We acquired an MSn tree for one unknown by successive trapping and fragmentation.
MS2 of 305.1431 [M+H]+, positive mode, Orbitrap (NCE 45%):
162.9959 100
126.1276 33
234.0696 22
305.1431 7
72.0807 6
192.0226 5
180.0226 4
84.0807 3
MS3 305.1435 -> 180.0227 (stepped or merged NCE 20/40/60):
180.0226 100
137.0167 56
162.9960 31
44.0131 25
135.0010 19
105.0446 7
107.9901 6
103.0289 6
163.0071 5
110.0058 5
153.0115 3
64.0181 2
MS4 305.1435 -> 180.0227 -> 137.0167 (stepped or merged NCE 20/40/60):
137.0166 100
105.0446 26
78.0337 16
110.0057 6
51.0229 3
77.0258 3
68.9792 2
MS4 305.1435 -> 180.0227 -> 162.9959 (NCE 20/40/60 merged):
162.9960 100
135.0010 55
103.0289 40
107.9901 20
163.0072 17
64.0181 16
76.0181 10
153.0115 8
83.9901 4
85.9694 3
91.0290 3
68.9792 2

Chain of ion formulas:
C15H21N4OS+ -(C8H15N)-> C7H6N3OS+ -(CHNO)-> C6H5N2S+
C15H21N4OS+ -(C8H15N)-> C7H6N3OS+ -(H3N)-> C7H3N2OS+
{"formula": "C15H20N4OS", "smiles": "C(CCCNC(=O)c1ccc2nsnc2c1)N1CCCC1"}
